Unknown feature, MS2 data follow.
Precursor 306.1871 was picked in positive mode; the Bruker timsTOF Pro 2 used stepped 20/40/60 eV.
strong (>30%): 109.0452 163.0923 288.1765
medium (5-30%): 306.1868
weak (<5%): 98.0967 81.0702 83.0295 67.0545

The [M+H]+ assignment implies a neutral mass of 306.1871 - 1.0073 = 305.1798 Da.
A 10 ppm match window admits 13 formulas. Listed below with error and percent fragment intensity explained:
C11H24FN7S +0.1 ppm, 52%
C18H24FNO2 +2.3 ppm, 100%
C13H22F3N5 -9.5 ppm, 52%
m/z 288.1765 -> C18H23FNO+ (from C18H24FNO2); no match within C13H22F3N5.
Highest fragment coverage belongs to C18H24FNO2, which deviates by +2.3 ppm and has RDBE 7.
Annotated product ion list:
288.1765 C18H23FNO+, loss of water (H2O)
163.0923 C11H12F+, loss of C7H13NO2
109.0452 C7H6F+, loss of C11H19NO2; fluorobenzyl
98.0967 C6H12N+, loss of C12H13FO2
81.0702 C6H9+, loss of C12H16FNO2
Pieces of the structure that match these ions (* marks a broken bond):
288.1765 *C1CCCC1CNC(=O)C1(c2cccc(F)c2)CCCC1
163.0923 *C1(c2cccc(F)c2)CCCC1
98.0967 *NCC1CCCC1*
81.0702 *CC1CCCC1*
Match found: C18H24FNO2 / O=C(NCC1CCCC1O)C1(c2cccc(F)c2)CCCC1
